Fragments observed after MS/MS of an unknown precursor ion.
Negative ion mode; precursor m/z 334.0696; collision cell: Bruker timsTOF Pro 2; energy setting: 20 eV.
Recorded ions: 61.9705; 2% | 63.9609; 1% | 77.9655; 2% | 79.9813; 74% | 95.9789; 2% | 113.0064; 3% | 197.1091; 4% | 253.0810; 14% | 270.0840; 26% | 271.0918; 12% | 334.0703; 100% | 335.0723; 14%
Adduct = [M-H]-
Formula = C15H17N3O2S2
Smiles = C1(CNc2ncc(S(N)(=O)=O)s2)CC12CCc1ccccc12
